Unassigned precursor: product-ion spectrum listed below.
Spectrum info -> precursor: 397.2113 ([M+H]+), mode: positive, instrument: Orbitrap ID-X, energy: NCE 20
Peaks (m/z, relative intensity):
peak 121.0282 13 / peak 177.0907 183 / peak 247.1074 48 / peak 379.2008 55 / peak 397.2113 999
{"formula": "C23H28N2O4", "groups": "amide; lactam; methoxy; benzene ring", "smiles": "CCCCOc1ccc(C(=O)Nc2ccc(OC)c(N3CCCCC3=O)c2)cc1"}
